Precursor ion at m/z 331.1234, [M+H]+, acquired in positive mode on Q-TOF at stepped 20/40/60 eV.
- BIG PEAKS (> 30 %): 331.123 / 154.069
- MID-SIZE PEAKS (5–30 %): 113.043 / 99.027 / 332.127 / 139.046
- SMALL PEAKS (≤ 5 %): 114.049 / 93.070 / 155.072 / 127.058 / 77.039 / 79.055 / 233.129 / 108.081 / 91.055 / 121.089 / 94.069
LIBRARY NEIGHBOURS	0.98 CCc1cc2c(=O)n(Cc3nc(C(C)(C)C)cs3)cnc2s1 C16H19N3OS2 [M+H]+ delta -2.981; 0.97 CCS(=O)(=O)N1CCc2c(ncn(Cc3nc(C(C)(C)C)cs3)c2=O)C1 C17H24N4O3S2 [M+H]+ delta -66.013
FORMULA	C16H18N4O2S
FRAGMENTS	154.069 C8H12NS+, 139.046 C7H9NS+
GROUPS	nitrile; thiazole; pyrimidine
SMILES	CC(C)(C)c1csc(Cn2c(=O)c(C#N)cn(C3CC3)c2=O)n1
